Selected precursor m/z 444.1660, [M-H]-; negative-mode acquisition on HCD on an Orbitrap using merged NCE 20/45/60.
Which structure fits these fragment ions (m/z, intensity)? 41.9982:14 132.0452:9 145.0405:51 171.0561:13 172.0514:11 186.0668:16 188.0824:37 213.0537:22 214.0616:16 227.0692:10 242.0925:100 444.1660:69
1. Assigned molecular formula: C24H23N5O4
2. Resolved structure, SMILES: CC1NC2N(C1=O)c1ccccc1C2(O)CC1C(=O)NC(C)c2nc3ccccc3c(=O)n21
3. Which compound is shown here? Fumiquinazoline a
